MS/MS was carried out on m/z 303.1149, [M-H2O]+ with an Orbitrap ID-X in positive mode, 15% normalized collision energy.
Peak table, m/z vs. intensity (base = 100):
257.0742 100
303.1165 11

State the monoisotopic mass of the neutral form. 321.1259
Predicted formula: C14H19N5O2S
Identify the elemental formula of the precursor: C14H17N5OS+
